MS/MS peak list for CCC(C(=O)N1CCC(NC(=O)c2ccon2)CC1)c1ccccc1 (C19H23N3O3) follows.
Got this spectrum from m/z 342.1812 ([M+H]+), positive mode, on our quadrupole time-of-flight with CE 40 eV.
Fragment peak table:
84.0817|0.19;
91.0550|1.00;
119.0862|0.13;
196.1085|0.08
Collision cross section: 185.5
